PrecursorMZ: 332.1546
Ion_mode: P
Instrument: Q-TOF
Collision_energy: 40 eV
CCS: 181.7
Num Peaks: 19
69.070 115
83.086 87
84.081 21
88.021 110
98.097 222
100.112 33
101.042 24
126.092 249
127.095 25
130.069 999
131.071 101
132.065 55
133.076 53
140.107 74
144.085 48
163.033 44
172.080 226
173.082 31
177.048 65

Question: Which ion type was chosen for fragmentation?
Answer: [M+H]+
Question: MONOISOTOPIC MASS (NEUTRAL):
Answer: 331.1467
Question: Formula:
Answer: C16H21N5OS
Question: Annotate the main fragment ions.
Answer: 172.080 C8H14NOS+; 140.107 C8H14NO+; 130.069 C6H12NS+; 126.092 C7H12NO+; 98.097 C6H12N+; 88.021 C3H6NS+; 83.086 C6H11+; 69.070 C5H9+
Question: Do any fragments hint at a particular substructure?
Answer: 84.081 = tetrahydropyridinium (piperidine type)
Question: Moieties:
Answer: amide, thioether, benzene ring, piperidine
Question: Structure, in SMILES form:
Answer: Cc1cccc(-n2nnnc2SCC(=O)N2CCC(C)CC2)c1
